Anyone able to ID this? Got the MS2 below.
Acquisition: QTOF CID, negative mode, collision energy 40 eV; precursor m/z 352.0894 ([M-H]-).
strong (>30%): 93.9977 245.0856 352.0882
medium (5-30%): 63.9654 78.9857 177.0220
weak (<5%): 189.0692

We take [M-H]-, so the intact neutral weighs 352.0894 + 1.0073 = 353.0967 Da.
Taking C16H20ClN3O2S from the 99 candidates at 10 ppm (+0.6 ppm error, RDBE 8).
Fragment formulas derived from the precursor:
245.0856 C14H14ClN2-, loss of C2H5NO2S
177.0220 C9H6ClN2-, loss of C7H13NO2S
93.9977 CH4NO2S-, loss of C15H15ClN2
78.9857 CH3O2S-, loss of C15H16ClN3
Cleavage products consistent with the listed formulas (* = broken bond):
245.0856 *C1CCCN(c2ccnc3ccc(Cl)cc23)C1
177.0220 *N(*)c1ccnc2ccc(Cl)cc12
93.9977 *NS(C)(=O)=O
78.9857 *S(C)(=O)=O
We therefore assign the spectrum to CS(=O)(=O)NCC1CCCN(c2ccnc3ccc(Cl)cc23)C1, a compound of formula C16H20ClN3O2S.
